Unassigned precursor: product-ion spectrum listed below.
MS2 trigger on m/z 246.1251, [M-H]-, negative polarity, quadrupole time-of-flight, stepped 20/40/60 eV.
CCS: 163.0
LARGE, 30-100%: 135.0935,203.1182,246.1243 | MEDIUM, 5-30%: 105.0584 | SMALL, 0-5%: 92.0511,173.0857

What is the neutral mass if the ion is [M-H]-? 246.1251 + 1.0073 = 247.1324 Da.
Even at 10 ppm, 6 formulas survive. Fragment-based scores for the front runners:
C13H17N3O2 +1.2 ppm, 100%
C10H18FN3O3 -3.4 ppm, 100%
C11H22NO3P -5.5 ppm, 98%
Result: C13H17N3O2 (+1.2 ppm, RDBE 7). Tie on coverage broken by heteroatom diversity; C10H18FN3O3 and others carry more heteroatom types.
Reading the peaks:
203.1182 C12H15N2O-, loss of isocyanic acid (CHNO)
135.0935 C8H11N2-, loss of C5H5NO2
105.0584 C7H7N-, loss of C6H9N2O2
92.0511 C6H6N-, loss of C7H10N2O2
Which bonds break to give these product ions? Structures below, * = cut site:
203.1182 *C1(C(=O)Nc2cccc(CNC)c2)CC1
135.0935 *Nc1cccc(CNC)c1
92.0511 *Nc1cccc(*)c1
Compound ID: N'1-{3-[(methylamino)methyl]phenyl}cyclopropane-1,1-dicarboxamide; molecular formula C13H17N3O2; SMILES CNCc1cccc(NC(=O)C2(C(N)=O)CC2)c1
